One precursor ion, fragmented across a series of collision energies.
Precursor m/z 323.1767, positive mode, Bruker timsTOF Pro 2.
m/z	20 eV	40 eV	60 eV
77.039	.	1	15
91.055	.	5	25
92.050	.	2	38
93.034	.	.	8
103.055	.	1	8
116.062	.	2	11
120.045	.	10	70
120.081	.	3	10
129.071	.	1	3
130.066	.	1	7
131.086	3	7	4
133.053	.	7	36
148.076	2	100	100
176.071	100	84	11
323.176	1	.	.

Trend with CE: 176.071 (C10H10NO2+) dominant early, 148.076 (C9H10NO+) dominant late.
Ion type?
[M+H]+
Annotated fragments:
176.071 C10H10NO2+, 148.076 C9H10NO+, 133.053 C8H7NO+, 120.081 C8H10N+, 120.045 C7H6NO+, 116.062 C9H8+, 92.050 C6H6N+, 91.055 C7H7+
MolecularFormula:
C20H22N2O2
Translate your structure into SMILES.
Cc1ccccc1C1CC1NC(=O)c1ccc2c(c1)N(C)CCO2
